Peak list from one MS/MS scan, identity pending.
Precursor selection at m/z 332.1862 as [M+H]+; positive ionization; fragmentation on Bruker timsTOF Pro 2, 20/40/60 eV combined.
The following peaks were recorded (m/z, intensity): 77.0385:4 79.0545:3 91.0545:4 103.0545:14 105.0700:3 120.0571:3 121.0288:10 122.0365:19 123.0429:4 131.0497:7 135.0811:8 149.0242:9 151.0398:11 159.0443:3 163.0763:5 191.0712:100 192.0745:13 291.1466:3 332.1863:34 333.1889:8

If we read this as [M+H]+, the neutral should be 332.1862 - 1.0073 = 331.1789 Da.
27 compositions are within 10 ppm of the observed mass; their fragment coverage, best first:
C19H25NO4 +1.7 ppm, 89%
C12H25N7O2S -0.4 ppm, 87%
C14H26ClN5O2 +4.3 ppm, 74%
C17H27F2NOS +2.4 ppm, 70%
C10H24F3N7S +7.0 ppm, 60%
Chosen: C19H25NO4. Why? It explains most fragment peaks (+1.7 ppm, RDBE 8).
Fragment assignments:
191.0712 C11H11O3+, loss of C8H15NO
163.0763 C10H11O2+, loss of C9H15NO2
151.0398 C8H7O3+, loss of C11H19NO
149.0242 C8H5O3+, loss of C11H21NO
135.0811 C9H11O+, loss of C10H15NO3
131.0497 C9H7O+, loss of C10H19NO3
122.0365 C7H6O2+, loss of C12H20NO2
121.0288 C7H5O2+, loss of C12H21NO2
103.0545 C8H7+, loss of C11H19NO4
Each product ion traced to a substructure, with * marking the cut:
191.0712 *C(=O)c1ccc(OCC=C)c(OC)c1
163.0763 *c1ccc(OCC=C)c(OC)c1
151.0398 *Oc1ccc(C(*)=O)cc1OC
149.0242 *Oc1ccc(C(*)=O)cc1OC
These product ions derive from C=CCOc1ccc(C(=O)N2CCOC(C3CCC3)C2)cc1OC, molecular formula C19H25NO4.
